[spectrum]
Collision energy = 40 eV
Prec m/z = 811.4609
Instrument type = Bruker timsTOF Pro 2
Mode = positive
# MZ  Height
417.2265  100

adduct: [2M+Na]+
formula: C23H30N4O2
fragments: 417.2265 C23H30N4NaO2+
